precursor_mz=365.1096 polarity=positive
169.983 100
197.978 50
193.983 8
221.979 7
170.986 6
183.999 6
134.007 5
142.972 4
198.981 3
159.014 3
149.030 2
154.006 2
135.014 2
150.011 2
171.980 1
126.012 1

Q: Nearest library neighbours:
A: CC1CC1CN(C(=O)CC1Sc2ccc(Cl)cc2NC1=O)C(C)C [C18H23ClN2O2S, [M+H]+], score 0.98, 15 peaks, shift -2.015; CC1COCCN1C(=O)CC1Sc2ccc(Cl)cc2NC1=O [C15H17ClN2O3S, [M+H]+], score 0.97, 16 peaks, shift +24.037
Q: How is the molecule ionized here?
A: [M+H]+
Q: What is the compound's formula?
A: C18H21ClN2O2S
Q: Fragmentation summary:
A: 197.978 C8H5ClNOS+; 193.983 C9H5ClNS+; 169.983 C7H5ClNS+
Q: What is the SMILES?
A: O=C1Nc2cc(Cl)ccc2SC1CC(=O)N(C1CCCC1)C1CC1
Q: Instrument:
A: Bruker timsTOF Pro 2
Q: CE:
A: 60 eV
Q: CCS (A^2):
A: 186.3
